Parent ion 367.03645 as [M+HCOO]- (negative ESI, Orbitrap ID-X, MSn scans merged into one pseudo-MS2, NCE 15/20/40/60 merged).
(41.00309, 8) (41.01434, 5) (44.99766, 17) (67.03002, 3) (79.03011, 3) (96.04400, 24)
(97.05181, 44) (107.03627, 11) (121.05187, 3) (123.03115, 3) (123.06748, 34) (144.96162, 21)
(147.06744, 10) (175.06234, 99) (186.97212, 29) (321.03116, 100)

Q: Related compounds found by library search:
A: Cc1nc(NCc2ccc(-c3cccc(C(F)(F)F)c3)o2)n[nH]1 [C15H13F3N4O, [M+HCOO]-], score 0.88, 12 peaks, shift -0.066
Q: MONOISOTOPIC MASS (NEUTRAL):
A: 322.0388
Q: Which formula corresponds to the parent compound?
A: C14H12Cl2N4O
Q: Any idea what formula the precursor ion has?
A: C15H13Cl2N4O3-
Q: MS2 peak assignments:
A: 321.03116 C14H11Cl2N4O-; 175.06234 C8H7N4O-; 147.06744 C7H7N4-; 144.96162 C6H3Cl2-; 97.05181 C3H5N4-; 96.04400 C3H4N4-; 67.03002 C3H3N2-
Q: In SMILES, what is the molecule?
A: Cc1nc(NCc2ccc(-c3cc(Cl)cc(Cl)c3)o2)n[nH]1
